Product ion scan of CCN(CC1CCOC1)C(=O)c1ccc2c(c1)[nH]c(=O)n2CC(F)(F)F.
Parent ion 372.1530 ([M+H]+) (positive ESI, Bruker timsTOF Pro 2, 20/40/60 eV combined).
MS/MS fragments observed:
243.0392:100[C10H6F3N2O2+] 372.1538:29[C17H21F3N3O3+] 215.0436:23[C9H6F3N2O+] 187.0485:9[C8H6F3N2+] 165.0468:5 167.0425:3
